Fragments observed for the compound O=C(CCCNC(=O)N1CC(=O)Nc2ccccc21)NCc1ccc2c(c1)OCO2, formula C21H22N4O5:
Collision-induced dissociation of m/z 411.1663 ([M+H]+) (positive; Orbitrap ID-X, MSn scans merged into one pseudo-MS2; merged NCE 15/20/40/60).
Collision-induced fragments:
51.023:24|69.033:3|77.039:20|79.054:9|95.049:6|105.033:7|112.039:4|135.044:100|141.066:5|263.103:41
